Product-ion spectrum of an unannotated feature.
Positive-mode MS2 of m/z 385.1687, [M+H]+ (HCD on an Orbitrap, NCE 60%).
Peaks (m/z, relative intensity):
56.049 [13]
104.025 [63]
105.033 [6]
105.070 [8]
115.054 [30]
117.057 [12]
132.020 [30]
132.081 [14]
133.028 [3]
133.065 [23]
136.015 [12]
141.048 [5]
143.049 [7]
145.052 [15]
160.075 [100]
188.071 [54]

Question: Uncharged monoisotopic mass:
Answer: 384.1620
Question: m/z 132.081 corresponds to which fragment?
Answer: C9H10N+
Question: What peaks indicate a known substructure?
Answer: 105.033 = benzoyl
Question: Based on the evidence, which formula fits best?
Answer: C20H24N4O2S
Question: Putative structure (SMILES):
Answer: Cc1csc(N2CCN(C(=O)c3ccc(C(=O)NC4CC4)cc3)CC2C)n1
